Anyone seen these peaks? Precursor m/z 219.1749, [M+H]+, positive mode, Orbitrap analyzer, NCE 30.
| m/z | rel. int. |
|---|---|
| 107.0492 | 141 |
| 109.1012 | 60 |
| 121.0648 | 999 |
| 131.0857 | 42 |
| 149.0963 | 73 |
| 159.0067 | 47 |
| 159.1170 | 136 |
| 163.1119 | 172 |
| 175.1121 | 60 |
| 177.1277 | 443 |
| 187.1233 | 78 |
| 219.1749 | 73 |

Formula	C15H22O
Class	Lipids and lipid-like molecules > Prenol lipids > Sesquiterpenoids
Smiles	CC1CCCC2=CC(=O)C3C(C3(C)C)C21C
Name	Aristolone
